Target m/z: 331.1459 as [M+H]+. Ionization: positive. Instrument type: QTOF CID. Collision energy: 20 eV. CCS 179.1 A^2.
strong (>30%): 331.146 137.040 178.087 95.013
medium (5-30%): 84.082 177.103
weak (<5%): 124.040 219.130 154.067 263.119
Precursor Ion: C18H20FN2O3+
Fragments: 178.087 C10H12NO2+; 137.040 C8H6FO+; 84.082 C5H10N+
Diagnostic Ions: 84.082 = tetrahydropyridinium (piperidine type)
Formula: C18H19FN2O3
Smiles: Cc1ccc(F)c(C(=O)NC2CCN(C(=O)c3ccoc3)CC2)c1
